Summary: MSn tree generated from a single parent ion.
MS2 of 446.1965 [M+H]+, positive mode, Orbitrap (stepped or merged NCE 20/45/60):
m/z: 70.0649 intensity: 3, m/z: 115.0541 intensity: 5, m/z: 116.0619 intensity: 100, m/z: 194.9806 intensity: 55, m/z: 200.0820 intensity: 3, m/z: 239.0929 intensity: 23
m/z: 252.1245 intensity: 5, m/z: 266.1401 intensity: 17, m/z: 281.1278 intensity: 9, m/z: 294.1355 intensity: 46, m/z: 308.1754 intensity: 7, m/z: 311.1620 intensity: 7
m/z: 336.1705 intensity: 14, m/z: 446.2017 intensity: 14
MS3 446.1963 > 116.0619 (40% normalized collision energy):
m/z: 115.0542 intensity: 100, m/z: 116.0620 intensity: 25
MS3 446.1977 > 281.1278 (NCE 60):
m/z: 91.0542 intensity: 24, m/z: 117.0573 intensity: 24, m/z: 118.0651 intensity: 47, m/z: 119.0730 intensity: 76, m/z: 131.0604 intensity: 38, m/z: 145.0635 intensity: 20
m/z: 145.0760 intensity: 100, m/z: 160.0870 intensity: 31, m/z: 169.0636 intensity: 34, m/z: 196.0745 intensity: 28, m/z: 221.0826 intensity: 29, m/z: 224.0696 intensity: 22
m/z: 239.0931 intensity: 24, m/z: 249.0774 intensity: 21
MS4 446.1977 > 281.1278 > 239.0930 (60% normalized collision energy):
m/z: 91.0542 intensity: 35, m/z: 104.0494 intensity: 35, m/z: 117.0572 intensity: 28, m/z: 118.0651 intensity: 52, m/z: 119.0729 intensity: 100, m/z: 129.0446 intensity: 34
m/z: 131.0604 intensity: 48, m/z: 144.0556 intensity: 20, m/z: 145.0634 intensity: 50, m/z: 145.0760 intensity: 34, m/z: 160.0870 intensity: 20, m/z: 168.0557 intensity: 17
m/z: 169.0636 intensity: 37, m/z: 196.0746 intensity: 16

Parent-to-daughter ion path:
C20H28N7O3S+ -(C11H20N7O3S)-> C9H8+
{"formula": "C20H27N7O3S", "class": "Piperazines", "smiles": "CCS(=O)(=O)N1CCN(c2ccc(Nc3ncc(C(N)=O)c(NC4CC4)n3)cc2)CC1", "name": "Cerdulatinib"}
